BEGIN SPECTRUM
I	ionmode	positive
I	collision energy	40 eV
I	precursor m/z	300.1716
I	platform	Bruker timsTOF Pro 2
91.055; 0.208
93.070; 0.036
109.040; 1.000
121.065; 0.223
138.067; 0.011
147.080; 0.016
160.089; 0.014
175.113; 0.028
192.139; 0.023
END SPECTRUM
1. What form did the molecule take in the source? [M+H]+
2. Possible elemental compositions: C17H21N3O2 (+3.2 ppm), C12H19F2N7 (-8.9 ppm), C14H22F5N (-9.8 ppm); 22 CHNOPSFCl formulas within 10 ppm
3. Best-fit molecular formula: C17H21N3O2
4. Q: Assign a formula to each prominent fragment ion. 121.065 C8H9O+, 109.040 C5H5N2O+, 93.070 C7H9+, 91.055 C7H7+
5. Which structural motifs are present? amide; methoxy; benzene ring; pyrrolidine; pyrazole
6. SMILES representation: [nH]1nc(C(=O)N2CCCC2Cc2ccccc2OC)cc1C
